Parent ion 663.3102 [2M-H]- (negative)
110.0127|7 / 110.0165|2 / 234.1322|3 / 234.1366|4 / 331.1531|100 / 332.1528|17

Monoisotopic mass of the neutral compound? 332.1597
Formula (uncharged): C15H20N6O3
Determine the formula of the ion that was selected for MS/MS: C30H39N12O6-
Which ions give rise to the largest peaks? 331.1531 C15H19N6O3-
Top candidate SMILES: [nH]1c(=O)ccc(=O)n1CC(=O)NC(C)c1nnc2n1CCCCC2
Instrument: Bruker timsTOF Pro 2
CE: 20/40/60 eV combined
Collision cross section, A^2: 244.2
